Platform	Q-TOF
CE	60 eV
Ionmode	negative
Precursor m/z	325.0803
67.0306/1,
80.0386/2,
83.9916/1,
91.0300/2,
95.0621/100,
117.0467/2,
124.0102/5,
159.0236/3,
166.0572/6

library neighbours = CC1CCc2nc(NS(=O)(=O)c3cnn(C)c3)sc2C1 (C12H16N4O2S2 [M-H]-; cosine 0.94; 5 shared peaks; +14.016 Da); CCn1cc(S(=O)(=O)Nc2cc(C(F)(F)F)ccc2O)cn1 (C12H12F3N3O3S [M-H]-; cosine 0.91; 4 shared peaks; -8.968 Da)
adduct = [M-H]-
formula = C13H18N4O2S2
precursor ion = C13H17N4O2S2-
fragments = 166.0572 C8H10N2S-, 124.0102 C5H4N2S-, 95.0621 C5H7N2-
groups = sulfonamide; pyrazole; thiazole
smiles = CCn1cc(S(=O)(=O)Nc2nc3c(s2)CC(C)CC3)cn1
